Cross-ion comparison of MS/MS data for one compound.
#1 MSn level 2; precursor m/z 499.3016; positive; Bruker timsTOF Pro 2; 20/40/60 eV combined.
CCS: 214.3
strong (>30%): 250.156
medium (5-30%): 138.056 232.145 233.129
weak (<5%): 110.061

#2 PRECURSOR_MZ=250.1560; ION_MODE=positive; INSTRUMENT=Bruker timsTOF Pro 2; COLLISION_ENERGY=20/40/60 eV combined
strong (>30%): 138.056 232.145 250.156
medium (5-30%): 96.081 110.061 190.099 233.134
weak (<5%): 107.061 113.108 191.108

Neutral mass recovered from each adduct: 249.1472 from 499.3016 as [2M+H]+; 249.1487 from 250.1560 as [M+H]+.
Question: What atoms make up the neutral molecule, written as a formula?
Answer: C13H19N3O2
Question: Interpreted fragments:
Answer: from the [M+H]+ precursor, 232.145 C13H18N3O+; 190.099 C10H12N3O+; 138.056 C7H8NO2+; 110.061 C6H8NO+; 96.081 C6H10N+
Question: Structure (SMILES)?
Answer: Cc1cc(CCC(=O)N2CC3CCC3(N)C2)no1
Question: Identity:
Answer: rac-1-[(1R,5S)-1-amino-3-azabicyclo[3.2.0]heptan-3-yl]-3-(5-methyl-1,2-oxazol-3-yl)propan-1-one
